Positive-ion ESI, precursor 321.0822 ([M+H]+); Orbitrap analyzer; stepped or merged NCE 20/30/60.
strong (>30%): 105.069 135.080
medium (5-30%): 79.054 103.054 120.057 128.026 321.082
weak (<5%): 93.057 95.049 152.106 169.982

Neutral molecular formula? C16H17ClN2OS
Structure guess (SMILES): COc1ccc(CCNC(=S)Nc2cccc(Cl)c2)cc1
